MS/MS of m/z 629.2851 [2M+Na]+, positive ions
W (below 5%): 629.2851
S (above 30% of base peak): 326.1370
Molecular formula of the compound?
C17H21NO4
Fragment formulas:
326.1370 C17H21NNaO4+
Which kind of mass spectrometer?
Bruker timsTOF Pro 2
Collision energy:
20 eV
Collision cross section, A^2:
245.1
